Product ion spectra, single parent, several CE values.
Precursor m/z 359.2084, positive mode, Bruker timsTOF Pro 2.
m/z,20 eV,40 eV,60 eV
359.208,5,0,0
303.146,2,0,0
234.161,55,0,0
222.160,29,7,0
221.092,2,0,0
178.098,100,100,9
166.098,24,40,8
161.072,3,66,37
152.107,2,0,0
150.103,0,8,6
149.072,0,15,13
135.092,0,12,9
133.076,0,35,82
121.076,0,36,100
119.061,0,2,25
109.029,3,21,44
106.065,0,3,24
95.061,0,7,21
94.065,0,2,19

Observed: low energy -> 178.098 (C9H12N3O+) base peak; high energy -> 121.076 (C7H9N2+) base peak.
{"adduct": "[M+H]+", "fragments": "234.161 C13H20N3O+, 222.160 C12H20N3O+, 178.098 C9H12N3O+, 166.098 C8H12N3O+, 161.072 C9H9N2O+, 149.072 C8H9N2O+, 135.092 C8H11N2+, 133.076 C8H9N2+", "formula": "C19H26N4O3", "smiles": "Cc1cc(C(=O)NCC2CC(=O)N(C(C)(C)C)C2c2cnn(C)c2)co1"}
